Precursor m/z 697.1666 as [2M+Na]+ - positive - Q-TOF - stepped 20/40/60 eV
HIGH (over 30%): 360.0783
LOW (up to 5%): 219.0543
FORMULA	C18H15N3O2S
